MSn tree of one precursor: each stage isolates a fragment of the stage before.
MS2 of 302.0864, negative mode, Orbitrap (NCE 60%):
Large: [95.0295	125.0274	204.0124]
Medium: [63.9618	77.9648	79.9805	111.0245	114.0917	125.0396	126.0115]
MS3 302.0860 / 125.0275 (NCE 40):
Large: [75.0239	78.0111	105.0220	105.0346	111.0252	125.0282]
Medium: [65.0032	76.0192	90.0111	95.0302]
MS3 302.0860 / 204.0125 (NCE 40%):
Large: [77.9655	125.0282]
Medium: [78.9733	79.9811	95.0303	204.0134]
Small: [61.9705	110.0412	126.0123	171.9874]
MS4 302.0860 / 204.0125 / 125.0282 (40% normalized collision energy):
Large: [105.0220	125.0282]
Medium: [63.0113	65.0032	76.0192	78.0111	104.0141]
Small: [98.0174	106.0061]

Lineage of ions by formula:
C13H17FNO4S-, minus C3H11FO2 gives C10H6NO2S-
Which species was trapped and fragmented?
[M-H]-
What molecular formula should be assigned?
C13H18FNO4S
Structure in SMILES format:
COc1ccc(F)cc1S(=O)(=O)NCC1(O)CCCC1
